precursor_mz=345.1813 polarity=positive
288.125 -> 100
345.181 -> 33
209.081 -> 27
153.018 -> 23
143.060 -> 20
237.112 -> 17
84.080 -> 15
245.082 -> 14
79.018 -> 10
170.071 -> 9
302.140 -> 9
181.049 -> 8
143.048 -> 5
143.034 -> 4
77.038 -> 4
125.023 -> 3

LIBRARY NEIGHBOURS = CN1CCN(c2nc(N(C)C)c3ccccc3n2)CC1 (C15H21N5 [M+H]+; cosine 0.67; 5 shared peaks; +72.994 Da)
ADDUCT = [M+H]+
CANDIDATE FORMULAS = C9H22F2N8O4 (+2.4 ppm), C20H20N6 (-2.7 ppm), C22H23F3 (-3.4 ppm), C17H29O5P (-3.6 ppm); 26 CHNOPSFCl formulas within 5 ppm
FORMULA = C20H20N6
FRAGMENTS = 302.140 C18H16N5+; 288.125 C17H14N5+; 245.082 C15H9N4+; 84.080 C5H10N+; 77.038 C6H5+
SMILES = CN1CCN(c2nc3ccccc3c3nc(-c4ccccc4)nn23)CC1
INSTRUMENT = Orbitrap ID-X, MSn scans merged into one pseudo-MS2
COLLISION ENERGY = merged NCE 20/30/40/60
